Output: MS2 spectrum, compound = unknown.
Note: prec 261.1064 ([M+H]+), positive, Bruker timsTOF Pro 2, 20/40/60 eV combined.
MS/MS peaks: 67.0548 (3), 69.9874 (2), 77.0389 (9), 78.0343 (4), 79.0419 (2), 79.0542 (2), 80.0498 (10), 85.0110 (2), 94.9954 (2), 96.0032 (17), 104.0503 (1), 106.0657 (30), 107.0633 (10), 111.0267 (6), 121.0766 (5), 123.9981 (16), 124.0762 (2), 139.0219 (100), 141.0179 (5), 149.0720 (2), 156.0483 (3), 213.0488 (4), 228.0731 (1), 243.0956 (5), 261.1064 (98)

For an [M+H]+ ion, the uncharged species has mass 261.1064 - 1.0073 = 260.0991 Da.
A 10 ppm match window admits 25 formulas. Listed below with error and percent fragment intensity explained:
C11H17FN2O2S -1.4 ppm, 89%
C14H16N2OS +3.0 ppm, 92%
C12H21O2PS -3.3 ppm, 65%
C11H20N2OS2 -9.9 ppm, 89%
A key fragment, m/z 213.0488, matches C12H9N2S+ derived from C14H16N2OS and has no counterpart in C11H20N2OS2.
Assigned: C14H16N2OS; ppm error +3.0; rings + double bonds 8.
Taking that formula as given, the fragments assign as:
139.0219 C7H7OS+, loss of C7H10N2
123.9981 C6H4OS+, loss of C8H13N2
106.0657 C7H8N+, loss of C7H9NOS
96.0032 C5H4S+, loss of C9H13N2O
80.0498 C5H6N+, loss of C9H11NOS
Which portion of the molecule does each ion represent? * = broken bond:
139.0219 *C(=O)c1ccc(CC)s1
123.9981 *Cc1ccc(C(*)=O)s1
106.0657 *C(C)c1cccnc1
96.0032 *Cc1ccc(*)s1
The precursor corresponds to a C14H16N2OS species with structure CCc1ccc(C(=O)NC(C)c2cccnc2)s1.
